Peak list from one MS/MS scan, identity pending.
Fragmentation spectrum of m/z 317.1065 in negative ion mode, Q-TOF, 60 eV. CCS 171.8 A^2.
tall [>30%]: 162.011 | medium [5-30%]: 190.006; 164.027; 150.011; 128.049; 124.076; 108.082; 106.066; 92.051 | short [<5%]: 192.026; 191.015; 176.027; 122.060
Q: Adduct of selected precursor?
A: [M-H]-
Q: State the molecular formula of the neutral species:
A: C17H19ClN2O2
Q: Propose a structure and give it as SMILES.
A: c1c(Cl)ccc2c(CC(=O)N3CCCC4CC43CO)c[nH]c12
